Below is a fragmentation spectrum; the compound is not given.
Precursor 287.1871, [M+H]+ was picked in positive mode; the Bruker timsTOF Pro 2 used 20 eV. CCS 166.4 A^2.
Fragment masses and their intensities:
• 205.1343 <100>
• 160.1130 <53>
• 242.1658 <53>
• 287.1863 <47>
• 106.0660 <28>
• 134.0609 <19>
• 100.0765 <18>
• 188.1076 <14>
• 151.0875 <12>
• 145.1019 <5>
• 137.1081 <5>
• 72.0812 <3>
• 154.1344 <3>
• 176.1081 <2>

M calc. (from [M+H]+): 287.1871 - 1.0073 = 286.1798 Da
Within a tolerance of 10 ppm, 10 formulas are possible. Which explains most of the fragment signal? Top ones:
C16H22N4O +1.6 ppm, 100%
C13H23FN4O2 -2.4 ppm, 38%
C14H27N2O2P -4.2 ppm, 21%
C9H19FN10 +7.0 ppm, 71%
Checked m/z 242.1658 again - fits C15H20N3+ under C16H22N4O, nothing fits under C9H19FN10.
Final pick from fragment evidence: C16H22N4O, at +1.6 ppm, RDBE 8.
Going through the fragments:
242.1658 C15H20N3+, loss of formamide (or NH3 + CO) (CH3NO)
205.1343 C12H17N2O+, loss of C4H6N2
188.1076 C12H14NO+, loss of C4H9N3
160.1130 C11H14N+, loss of C5H9N3O
151.0875 C8H11N2O+, loss of C8H12N2
134.0609 C8H8NO+, loss of C8H15N3
106.0660 C7H8N+, loss of C9H15N3O
So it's CC(C(C)NC(C(N)=O)c1ccccc1)n1cc(C)cn1, which fits C16H22N4O.
